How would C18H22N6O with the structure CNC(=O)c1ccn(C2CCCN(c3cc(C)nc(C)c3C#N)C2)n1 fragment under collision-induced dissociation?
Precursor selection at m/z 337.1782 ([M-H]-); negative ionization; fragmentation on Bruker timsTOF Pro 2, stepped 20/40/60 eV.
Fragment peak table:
67.031 23.9 C3H3N2-; 105.047 8.4 C6H5N2-; 124.052 88.7 C5H6N3O-; 146.073 100.0 C8H8N3-;
190.098 5.7 C10H12N3O-; 197.082 2.1; 280.158 10.8 C16H18N5-; 337.178 9.0 C18H21N6O-
CCS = 183.8
